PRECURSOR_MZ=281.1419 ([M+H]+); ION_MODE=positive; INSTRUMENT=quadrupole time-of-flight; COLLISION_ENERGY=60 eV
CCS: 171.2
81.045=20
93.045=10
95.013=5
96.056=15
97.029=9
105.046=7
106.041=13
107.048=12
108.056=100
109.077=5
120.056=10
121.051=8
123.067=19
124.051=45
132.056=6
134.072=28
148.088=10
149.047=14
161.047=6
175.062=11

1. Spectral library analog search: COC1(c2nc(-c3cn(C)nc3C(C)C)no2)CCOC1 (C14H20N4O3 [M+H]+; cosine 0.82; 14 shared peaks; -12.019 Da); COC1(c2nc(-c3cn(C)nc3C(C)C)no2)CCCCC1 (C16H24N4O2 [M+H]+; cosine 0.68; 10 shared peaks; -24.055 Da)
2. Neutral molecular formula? C13H17FN4O2
3. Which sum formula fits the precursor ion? C13H18FN4O2+
4. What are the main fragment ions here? 175.062 C8H7N4O+, 121.051 C5H5N4+
5. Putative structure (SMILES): c1(-c2cn(C)nc2C(C)C)noc(C2(F)CCOC2)n1
6. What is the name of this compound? 5-(3-fluorooxolan-3-yl)-3-[1-methyl-3-(propan-2-yl)-1H-pyrazol-4-yl]-1,2,4-oxadiazole
